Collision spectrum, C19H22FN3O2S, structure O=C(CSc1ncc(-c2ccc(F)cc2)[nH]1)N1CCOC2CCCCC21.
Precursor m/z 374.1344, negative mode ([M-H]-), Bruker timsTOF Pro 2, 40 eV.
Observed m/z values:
| m/z | RelativeIntensity % |
| :--- | :--- |
| 233.020 | 47 |
| 205.024 | 100 |
| 192.017 | 75 |
| 185.018 | 3 |
| 161.052 | 2 |
Collision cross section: 189.1
